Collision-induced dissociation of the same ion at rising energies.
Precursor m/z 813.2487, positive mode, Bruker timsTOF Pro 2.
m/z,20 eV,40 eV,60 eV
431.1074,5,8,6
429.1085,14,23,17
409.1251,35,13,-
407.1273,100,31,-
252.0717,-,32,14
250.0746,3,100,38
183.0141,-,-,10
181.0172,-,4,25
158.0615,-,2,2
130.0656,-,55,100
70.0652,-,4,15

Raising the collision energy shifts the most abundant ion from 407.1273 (C22H20ClN4O2+) to 130.0656 (C9H8N+).
{"adduct": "[2M+H]+", "fragments": "407.1273 C22H20ClN4O2+; 250.0746 C12H13ClN3O+; 181.0172 C8H6ClN2O+; 130.0656 C9H8N+; 70.0652 C4H8N+", "formula": "C22H19ClN4O2", "smiles": "O=C(Cc1c[nH]c2ccccc12)N(Cc1nnc(-c2ccccc2Cl)o1)C1CC1"}
